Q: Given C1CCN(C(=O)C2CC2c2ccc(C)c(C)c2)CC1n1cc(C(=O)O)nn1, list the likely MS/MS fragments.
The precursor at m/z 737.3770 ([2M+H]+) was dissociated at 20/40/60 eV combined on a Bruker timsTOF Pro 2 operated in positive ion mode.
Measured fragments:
"peak_mz","height [%]","assignment"
"369.193","100","C20H25N4O3+"
"173.096","72","C12H13O+"
"84.081","58","C5H10N+"
"256.169","33","C17H22NO+"
"325.204","20","C19H25N4O+"
"158.073","18",""
"145.102","13","C11H13+"
"297.196","7",""
"151.087","7",""
"123.093","6",""
"197.106","6",""
"174.095","5",""
"122.096","4","C8H12N+"
"119.083","4",""
"223.122","2",""
